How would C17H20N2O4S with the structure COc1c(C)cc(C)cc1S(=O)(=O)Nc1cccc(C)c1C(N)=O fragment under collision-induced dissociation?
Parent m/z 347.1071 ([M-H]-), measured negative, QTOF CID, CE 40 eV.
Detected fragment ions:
+++ (30-100%): [135.045,183.012 [C8H7O3S-]]
++ (5-30%): [119.051 [C8H7O-],329.096 [C17H17N2O3S-],304.101 [C16H18NO3S-],347.107 [C17H19N2O4S-],131.062 [C8H7N2-]]
+ (0-5%): [106.066 [C7H8N-],149.072 [C8H9N2O-],199.043 [C9H11O3S-],91.055 [C7H7-]]
CCS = 178.8
